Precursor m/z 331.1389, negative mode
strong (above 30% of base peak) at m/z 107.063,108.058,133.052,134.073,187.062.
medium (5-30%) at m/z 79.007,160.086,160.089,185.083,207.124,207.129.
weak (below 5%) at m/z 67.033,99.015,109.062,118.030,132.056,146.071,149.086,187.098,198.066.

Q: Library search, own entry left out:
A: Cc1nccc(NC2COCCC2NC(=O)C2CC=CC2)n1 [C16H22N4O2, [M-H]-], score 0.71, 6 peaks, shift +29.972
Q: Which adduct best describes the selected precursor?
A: [M-H]-
Q: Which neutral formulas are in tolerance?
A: C14H19F3N4O2 (+0.5 ppm), C17H21FN4S (-2.8 ppm), C16H26ClFN2S (-8.3 ppm); 51 CHNOPSFCl formulas within 10 ppm
Q: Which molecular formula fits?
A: C14H19F3N4O2
Q: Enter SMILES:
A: n1ccc(NC2COCCC2NC(=O)CCC(F)(F)F)nc1C
Q: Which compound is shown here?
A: 4,4,4-trifluoro-N-[(3S,4S)-3-[(2-methylpyrimidin-4-yl)amino]oxan-4-yl]butanamide
Q: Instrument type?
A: Bruker timsTOF Pro 2
Q: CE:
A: 60 eV
Q: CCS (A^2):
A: 176.8
